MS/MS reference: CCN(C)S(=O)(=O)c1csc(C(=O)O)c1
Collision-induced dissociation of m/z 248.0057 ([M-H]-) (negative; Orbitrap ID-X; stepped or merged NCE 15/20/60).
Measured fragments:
m/z	Intensität %	Zuordnung
248.0049	5	C8H10NO4S2-
204.0150	100	C7H10NO2S2-
146.9575	12	C4H3O2S2-
82.9956	40	C4H3S-
80.9800	4	C4HS-
64.9698	10	HO2S-
63.9620	10	O2S-
56.9800	4
